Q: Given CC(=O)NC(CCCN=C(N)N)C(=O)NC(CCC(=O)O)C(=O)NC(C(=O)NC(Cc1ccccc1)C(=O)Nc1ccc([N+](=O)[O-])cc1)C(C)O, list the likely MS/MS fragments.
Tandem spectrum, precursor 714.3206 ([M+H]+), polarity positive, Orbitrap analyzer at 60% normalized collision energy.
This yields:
- ABUNDANT (above 30% of base peak): 70.0649 / 115.0865 / 120.0807 / 84.0442 / 95.0602 / 112.0868 / 102.0548
- LESS ABUNDANT (5-30%): 60.0443 / 140.0705 / 157.0972 / 74.0599 / 139.0865
